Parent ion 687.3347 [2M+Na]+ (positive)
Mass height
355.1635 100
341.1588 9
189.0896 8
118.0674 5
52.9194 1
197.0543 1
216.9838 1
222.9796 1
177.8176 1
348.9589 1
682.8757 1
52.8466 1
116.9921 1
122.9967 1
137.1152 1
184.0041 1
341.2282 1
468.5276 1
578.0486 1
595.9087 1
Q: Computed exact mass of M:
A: 332.1736
Q: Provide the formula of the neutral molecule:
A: C18H24N2O4
Q: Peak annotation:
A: 355.1635 C18H24N2NaO4+; 189.0896 C10H14NaO2+
Q: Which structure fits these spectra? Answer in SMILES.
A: CCCC1(C(=O)OCC)CCCN1C(=O)c1ccc(C(N)=O)cc1
Q: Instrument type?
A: Bruker timsTOF Pro 2
Q: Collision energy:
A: 40 eV
Q: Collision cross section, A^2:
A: 260.6
